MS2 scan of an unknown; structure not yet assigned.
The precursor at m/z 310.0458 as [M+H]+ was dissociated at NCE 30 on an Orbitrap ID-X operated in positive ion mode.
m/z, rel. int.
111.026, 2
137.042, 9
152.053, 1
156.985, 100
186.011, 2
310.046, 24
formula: C15H13ClFNOS
rdbe: 9
groups: amide; benzene ring; pyrrolidine; thiophene; aryl fluoride; aryl chloride
smiles: O=C(c1ccc(F)cc1Cl)N1CCC(c2cccs2)C1
